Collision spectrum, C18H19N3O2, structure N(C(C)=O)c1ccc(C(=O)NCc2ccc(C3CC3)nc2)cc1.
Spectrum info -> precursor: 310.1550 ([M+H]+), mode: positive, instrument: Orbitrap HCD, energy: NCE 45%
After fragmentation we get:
{"mass": [120.044, 121.028, 132.081, 149.107, 162.055, 268.145, 292.145, 310.155],
 "I": [75, 24, 95, 27, 100, 6, 14, 49]}
